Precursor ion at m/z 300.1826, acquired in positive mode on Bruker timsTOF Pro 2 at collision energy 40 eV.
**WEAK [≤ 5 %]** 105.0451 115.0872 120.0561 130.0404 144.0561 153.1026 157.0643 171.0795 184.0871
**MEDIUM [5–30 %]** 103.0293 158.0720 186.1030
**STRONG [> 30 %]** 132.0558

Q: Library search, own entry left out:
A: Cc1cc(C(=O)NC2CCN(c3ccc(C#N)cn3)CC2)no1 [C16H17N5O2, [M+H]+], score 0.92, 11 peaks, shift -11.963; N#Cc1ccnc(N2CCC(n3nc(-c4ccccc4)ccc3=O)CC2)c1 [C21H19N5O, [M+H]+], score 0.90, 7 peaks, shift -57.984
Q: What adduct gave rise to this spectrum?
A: [M+H]+
Q: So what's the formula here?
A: C16H21N5O
Q: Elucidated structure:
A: C1(N2CCN(CC)C2=O)CCN(c2ccc(C#N)cn2)CC1
Q: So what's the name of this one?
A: 6-[4-(3-ethyl-2-oxoimidazolidin-1-yl)piperidin-1-yl]pyridine-3-carbonitrile
